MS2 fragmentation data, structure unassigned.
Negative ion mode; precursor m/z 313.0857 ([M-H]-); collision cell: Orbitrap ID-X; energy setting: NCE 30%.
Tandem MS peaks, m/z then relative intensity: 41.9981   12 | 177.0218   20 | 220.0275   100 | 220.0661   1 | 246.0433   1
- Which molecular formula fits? C16H15ClN4O
- Groups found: amide, benzene ring, pyrazole, aryl chloride
- Annotated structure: CC(NC(=O)c1cn[nH]c1-c1cccc(Cl)c1)c1ccc[nH]1
